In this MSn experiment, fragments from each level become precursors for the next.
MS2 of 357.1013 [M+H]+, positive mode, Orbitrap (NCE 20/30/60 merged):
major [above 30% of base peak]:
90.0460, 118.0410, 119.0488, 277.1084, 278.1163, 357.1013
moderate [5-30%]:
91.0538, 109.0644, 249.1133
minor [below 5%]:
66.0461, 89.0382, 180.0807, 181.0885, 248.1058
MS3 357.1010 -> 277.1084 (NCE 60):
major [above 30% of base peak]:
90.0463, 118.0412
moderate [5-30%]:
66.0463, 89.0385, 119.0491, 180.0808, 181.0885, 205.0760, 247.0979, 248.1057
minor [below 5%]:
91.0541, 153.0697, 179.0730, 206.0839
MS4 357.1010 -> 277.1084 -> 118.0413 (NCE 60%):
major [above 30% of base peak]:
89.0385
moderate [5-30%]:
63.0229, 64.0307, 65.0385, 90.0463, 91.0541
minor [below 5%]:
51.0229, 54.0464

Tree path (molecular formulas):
C17H17N4O3S+ -(CH4O2S)-> C16H13N4O+ -(C8H7N4)-> C8H6O+
FORMULA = C17H16N4O3S
SMILES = CS(=O)(=O)Cc1ccc(C(=O)Nc2cccc(-c3ncn[nH]3)c2)cc1
